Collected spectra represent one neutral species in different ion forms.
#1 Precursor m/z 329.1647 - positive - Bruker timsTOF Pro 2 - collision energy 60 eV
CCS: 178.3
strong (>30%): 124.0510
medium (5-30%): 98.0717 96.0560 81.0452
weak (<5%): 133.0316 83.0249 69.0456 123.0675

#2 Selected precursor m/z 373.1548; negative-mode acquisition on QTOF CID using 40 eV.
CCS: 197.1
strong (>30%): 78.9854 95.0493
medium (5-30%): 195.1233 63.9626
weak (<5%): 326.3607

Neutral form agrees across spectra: 328.1574 from 329.1647 as [M+H]+, 328.1566 from 373.1548 as [M+HCOO]-.
{"formula": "C14H24N4O3S", "fragments": "from the [M+H]+ precursor, 133.0316 C5H9O2S+; 124.0510 C5H6N3O+; 98.0717 C4H8N3+; 96.0560 C4H6N3+; 81.0452 C4H5N2+", "name": "3-[1-(butan-2-yl)-5-methyl-1H-pyrazol-3-yl]-1-(3-methyl-1,1-dioxo-1lambda6-thiolan-3-yl)urea", "smiles": "CCC(C)n1nc(NC(=O)NC2(C)CCS(=O)(=O)C2)cc1C"}
